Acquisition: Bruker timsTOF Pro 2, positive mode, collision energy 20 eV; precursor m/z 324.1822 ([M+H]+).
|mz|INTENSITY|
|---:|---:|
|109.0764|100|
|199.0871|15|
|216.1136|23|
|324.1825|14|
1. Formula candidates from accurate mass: C18H21N5O (+1.0 ppm), C10H25N7O3S (+3.0 ppm), C16H26N3O2P (-4.1 ppm), C17H25NO5 (+5.1 ppm); 23 CHNOPSFCl formulas within 10 ppm
2. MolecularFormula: C18H21N5O
3. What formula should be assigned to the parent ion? C18H22N5O+
4. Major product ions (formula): 216.1136 C12H14N3O+, 199.0871 C12H11N2O+, 109.0764 C6H9N2+
5. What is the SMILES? CC(C)(NC(=O)c1ccn(CCc2ccccc2)n1)c1ncc[nH]1
